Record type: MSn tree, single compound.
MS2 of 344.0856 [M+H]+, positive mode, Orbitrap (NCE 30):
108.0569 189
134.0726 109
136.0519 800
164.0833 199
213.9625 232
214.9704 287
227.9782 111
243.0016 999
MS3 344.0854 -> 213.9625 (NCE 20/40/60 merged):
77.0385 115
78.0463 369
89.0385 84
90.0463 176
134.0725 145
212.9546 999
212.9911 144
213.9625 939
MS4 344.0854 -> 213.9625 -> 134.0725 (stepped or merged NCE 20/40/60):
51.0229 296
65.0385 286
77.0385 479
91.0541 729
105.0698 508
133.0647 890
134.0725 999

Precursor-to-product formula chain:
C15H23BrNO3+ -(C7H16NO)-> C8H7BrO2+
Q: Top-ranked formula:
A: C15H22BrNO3
Q: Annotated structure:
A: CCOc1c(CNCC2CCCO2)cc(Br)cc1OC
